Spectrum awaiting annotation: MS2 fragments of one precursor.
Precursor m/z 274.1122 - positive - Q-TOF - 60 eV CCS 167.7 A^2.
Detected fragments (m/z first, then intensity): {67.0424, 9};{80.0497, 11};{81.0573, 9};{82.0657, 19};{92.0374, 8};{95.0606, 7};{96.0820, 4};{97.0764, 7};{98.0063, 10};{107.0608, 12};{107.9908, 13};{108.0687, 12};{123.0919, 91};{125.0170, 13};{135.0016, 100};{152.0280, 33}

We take [M+H]+, so the intact neutral weighs 274.1122 - 1.0073 = 273.1049 Da.
10 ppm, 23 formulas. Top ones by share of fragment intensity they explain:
C13H15N5S +0.4 ppm, 96%
C12H17ClFN3O +1.9 ppm, 62%
C10H16FN5OS -3.8 ppm, 96%
C12H20ClN3S -6.3 ppm, 68%
Parsimony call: C13H15N5S (+0.4 ppm, RDBE 9) beats C10H16FN5OS, which covers the fragments equally but needs more heteroatom kinds.
Diagnostic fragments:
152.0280 C6H6N3S+, loss of C7H10N2
135.0016 C6H3N2S+, loss of C7H13N3
123.0919 C7H11N2+, loss of C6H5N3S
108.0687 C6H8N2+, loss of C7H8N3S
107.0608 C6H7N2+, loss of C7H9N3S
97.0764 C5H9N2+, loss of C8H7N3S
95.0606 C5H7N2+, loss of C8H9N3S
80.0497 C5H6N+, loss of C8H10N4S
Portions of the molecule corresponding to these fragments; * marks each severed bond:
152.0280 *Nc1ncnc2sccc12
135.0016 *c1ncnc2sccc12
123.0919 *C(C)c1cnn(C)c1C
97.0764 *c1cnn(C)c1C
Pretty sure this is Cc1c(C(C)Nc2ncnc3sccc23)cnn1C - formula checks out as C13H15N5S.
